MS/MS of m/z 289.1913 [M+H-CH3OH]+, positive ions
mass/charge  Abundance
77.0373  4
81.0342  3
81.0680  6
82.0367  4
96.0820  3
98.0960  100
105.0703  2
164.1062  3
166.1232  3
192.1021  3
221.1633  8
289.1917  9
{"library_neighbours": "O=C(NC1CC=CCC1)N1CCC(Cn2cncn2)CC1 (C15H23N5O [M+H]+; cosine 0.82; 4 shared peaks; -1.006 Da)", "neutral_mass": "320.2100", "formula": "C18H28N2O3", "fragments": "221.1633 C13H21N2O+, 166.1232 C10H16NO+, 98.0960 C6H12N+, 77.0373 C6H5+", "smiles": "COC1CCC(NC(=O)N2CCCCCC2c2ccco2)CC1", "instrument": "Bruker timsTOF Pro 2", "collision_energy": "stepped 20/40/60 eV", "ccs": "166.3"}
